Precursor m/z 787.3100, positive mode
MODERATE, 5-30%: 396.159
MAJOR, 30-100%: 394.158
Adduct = [2M+H]+
Formula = C22H23N3O2S
Precursor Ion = C44H47N6O4S2+
Fragments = 394.158 C22H24N3O2S+
Instrument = Bruker timsTOF Pro 2
Collision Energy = 20 eV
Ccs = 276.4
